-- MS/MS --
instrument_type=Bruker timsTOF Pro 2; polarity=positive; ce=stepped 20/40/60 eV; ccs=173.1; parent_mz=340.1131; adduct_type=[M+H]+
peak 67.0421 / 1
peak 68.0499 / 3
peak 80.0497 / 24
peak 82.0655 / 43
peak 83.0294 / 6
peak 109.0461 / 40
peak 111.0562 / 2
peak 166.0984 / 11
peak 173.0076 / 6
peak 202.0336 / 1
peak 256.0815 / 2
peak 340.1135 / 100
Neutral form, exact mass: 339.1053
Report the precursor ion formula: C15H19FN3O3S+
Formula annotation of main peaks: 173.0076 C7H6FO2S+; 109.0461 C7H6F+; 82.0655 C5H8N+; 80.0497 C5H6N+; 68.0499 C4H6N+
Formula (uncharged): C15H18FN3O3S
What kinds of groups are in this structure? sulfonamide; benzene ring; piperidine; aryl fluoride
Predicted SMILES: Cc1cc(F)cc(S(=O)(=O)N2CCC(c3nc(C)no3)CC2)c1
What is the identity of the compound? 1-(3-fluoro-5-methylbenzenesulfonyl)-4-(3-methyl-1,2,4-oxadiazol-5-yl)piperidine
